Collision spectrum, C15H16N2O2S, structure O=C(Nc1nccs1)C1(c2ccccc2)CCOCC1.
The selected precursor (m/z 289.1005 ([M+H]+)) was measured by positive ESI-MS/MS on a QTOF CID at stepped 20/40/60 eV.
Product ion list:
77.0391 5
83.0497 2
91.0545 60
101.0172 19
103.0546 24
105.0703 20
115.0545 7
116.0621 6
117.0701 18
127.0544 2
128.0624 13
131.0859 36
133.0651 3
143.0858 19
161.0964 100
289.1008 38
CCS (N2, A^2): 165.9
